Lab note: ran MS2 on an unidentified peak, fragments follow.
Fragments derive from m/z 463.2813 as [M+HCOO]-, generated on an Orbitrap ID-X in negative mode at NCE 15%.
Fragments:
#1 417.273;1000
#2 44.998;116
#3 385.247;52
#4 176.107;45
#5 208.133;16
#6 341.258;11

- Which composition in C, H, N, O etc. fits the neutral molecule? C24H38N2O4
- Elucidated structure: COC(=O)C(CC(C)C)NC(=O)C(CC(C)C)NC(=O)c1ccc(C(C)(C)C)cc1
